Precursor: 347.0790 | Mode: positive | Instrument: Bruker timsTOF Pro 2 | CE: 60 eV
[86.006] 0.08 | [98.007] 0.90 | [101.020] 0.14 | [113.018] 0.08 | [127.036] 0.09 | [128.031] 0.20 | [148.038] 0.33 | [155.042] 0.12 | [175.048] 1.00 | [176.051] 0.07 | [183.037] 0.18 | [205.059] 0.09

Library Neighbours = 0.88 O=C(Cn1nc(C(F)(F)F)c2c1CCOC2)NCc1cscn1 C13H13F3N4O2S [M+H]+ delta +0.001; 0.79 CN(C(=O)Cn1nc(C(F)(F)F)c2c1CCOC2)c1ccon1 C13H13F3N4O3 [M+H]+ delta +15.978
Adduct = [M+H]+
Formula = C13H13F3N4O2S
Smiles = O=C(Cn1nc(C(F)(F)F)c2c1CCOC2)NCc1nccs1
